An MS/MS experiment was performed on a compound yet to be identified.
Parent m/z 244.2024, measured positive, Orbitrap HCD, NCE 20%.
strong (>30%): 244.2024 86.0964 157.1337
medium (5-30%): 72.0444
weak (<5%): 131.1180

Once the [M+H]+ adduct is accounted for, M = 244.2024 - 1.0073 = 243.1951 Da.
Single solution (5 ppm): C12H25N3O2, +1.8 ppm, RDBE 2.
Explained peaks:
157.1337 C8H17N2O+, loss of morpholine (C4H9NO)
131.1180 C6H15N2O+, loss of C6H11NO
86.0964 C5H12N+, loss of C7H14N2O2; leucine/isoleucine immonium
72.0444 C3H6NO+, loss of C9H20N2O
Matched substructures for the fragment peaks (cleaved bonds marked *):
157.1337 *CCNC(=O)C(N)C(C)CC
86.0964 *C(N)C(C)CC
72.0444 *CCNC(*)=O
Correct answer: CCC(C)C(N)C(=O)NCCN1CCOCC1 with formula C12H25N3O2
